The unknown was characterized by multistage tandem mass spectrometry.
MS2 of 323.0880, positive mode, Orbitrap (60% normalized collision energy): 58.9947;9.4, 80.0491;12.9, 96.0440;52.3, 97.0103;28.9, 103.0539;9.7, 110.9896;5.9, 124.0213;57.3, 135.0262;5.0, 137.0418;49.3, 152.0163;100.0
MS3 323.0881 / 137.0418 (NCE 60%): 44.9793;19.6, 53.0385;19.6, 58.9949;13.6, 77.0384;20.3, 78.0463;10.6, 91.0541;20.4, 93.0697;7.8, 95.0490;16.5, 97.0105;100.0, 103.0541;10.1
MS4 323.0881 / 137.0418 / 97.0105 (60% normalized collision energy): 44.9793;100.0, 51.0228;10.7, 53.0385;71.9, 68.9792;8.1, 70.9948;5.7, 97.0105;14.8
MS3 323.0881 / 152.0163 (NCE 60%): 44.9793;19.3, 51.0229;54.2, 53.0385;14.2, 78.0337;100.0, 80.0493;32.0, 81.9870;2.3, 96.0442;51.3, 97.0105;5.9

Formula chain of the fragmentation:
C15H19N2O2S2+, minus C7H10N2O2S gives C8H9S+, minus C3H4 gives C5H5S+
C15H19N2O2S2+, minus C8H13NOS gives C7H6NOS+
{"adduct": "[M+H]+", "formula": "C15H18N2O2S2", "smiles": "CSc1ncccc1C(=O)NCC(C)(O)Cc1ccsc1"}
